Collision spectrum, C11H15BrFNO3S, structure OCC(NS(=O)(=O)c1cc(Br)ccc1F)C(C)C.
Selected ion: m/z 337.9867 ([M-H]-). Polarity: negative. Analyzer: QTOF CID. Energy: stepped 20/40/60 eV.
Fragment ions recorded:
77.966=4 "NO2S-",78.919=79 "Br-",169.937=20,170.946=7,185.932=50
188.935=13,218.913=41 "C6H4BrO2S-",233.900=16,253.912=5,274.926=9 "C8H6BrNO3S-"
317.981=100 "C11H13BrNO3S-",337.987=29 "C11H14BrFNO3S-"
